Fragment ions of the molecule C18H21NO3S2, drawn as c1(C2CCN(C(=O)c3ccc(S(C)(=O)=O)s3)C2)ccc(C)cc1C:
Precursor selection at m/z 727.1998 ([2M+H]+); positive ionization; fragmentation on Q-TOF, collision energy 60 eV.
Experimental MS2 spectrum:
119.086 3 C9H11+
131.086 2 C10H11+
144.094 3 C11H12+
159.117 55 C12H15+
188.968 100 C6H5O3S2+
217.995 9 C7H8NO3S2+
258.026 14 C10H12NO3S2+
364.104 86 C18H22NO3S2+
Ion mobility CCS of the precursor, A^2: 272.0
